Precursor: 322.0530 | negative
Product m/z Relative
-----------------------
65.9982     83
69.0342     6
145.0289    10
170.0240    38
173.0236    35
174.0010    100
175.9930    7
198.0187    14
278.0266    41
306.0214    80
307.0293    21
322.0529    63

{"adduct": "[M-H]-", "formula": "C18H13NO3S", "fragments": "306.0214 C17H8NO3S-, 278.0266 C16H8NO2S-, 173.0236 C10H5O3-", "class": "Organoheterocyclic compounds > Benzopyrans > 1-benzopyrans", "smiles": "CCc1cc2c(=O)c(-c3nc4ccccc4s3)coc2cc1O", "instrument": "Orbitrap ID-X, MSn scans merged into one pseudo-MS2", "collision_energy": "merged NCE 20/40/60"}
